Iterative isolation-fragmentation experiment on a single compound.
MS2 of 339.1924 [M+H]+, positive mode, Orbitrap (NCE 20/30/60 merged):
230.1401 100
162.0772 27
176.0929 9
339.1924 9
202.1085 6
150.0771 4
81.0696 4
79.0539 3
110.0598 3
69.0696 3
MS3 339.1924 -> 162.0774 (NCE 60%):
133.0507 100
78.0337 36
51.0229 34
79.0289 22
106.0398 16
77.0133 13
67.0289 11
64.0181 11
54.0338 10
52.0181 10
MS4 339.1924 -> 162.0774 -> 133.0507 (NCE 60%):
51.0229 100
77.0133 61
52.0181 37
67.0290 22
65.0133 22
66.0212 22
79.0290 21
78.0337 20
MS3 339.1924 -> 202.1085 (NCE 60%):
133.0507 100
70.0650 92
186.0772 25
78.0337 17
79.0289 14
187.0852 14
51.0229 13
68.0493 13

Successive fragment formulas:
C18H23N6O+ -(C11H15NO)-> C7H8N5+ -(CH3N)-> C6H5N4+
C18H23N6O+ -(C8H11NO)-> C10H12N5+
formula	C18H22N6O
name	3-methyl-2-[(1-{1-methyl-1H-pyrazolo[3,4-d]pyrimidin-4-yl}piperidin-4-yl)methoxy]pyridine
smiles	Cc1cccnc1OCC1CCN(c2ncnc3c2cnn3C)CC1
